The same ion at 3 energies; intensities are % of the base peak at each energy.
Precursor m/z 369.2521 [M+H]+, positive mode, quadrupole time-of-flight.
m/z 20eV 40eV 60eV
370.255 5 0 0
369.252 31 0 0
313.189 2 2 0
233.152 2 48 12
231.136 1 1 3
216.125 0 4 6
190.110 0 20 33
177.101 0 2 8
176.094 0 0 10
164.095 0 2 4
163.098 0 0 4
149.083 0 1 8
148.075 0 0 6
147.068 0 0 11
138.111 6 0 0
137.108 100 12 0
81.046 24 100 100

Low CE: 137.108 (C8H13N2+) most intense. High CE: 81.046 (C4H5N2+) most intense.
Question: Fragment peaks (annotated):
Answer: 233.152 C11H17N6+; 190.110 C9H12N5+; 176.094 C8H10N5+; 147.068 C7H7N4+; 137.108 C8H13N2+; 81.046 C4H5N2+
Question: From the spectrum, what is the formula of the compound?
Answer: C19H28N8
Question: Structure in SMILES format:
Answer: Cc1nc(N2CCN(Cc3cnn(C(C)(C)C)c3)CC2)c2cnn(C)c2n1
